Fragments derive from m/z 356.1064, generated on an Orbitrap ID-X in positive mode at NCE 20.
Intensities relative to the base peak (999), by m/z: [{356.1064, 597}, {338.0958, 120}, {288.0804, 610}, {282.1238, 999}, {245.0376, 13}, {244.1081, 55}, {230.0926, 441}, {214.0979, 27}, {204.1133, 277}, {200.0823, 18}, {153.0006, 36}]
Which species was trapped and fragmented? [M+H]+
What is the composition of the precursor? C18H18N3O3S+
What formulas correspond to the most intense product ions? 338.0958 C18H16N3O2S+, 288.0804 C14H14N3O2S+, 282.1238 C16H16N3O2+, 244.1081 C13H14N3O2+, 230.0926 C12H12N3O2+, 204.1133 C11H14N3O+, 153.0006 C7H5O2S+
Give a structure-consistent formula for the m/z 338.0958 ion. C18H16N3O2S+
Give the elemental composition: C18H17N3O3S
Which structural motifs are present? lactam; thioether; benzene ring; furan; pyrazole
2D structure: Cc1c(N2C(=O)CSC2c2ccco2)c(=O)n(-c2ccccc2)n1C
Compound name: 3-(1,5-dimethyl-3-oxo-2-phenyl-2,3-dihydro-1H-pyrazol-4-yl)-2-(2-furyl)-1,3-thiazolidin-4-one
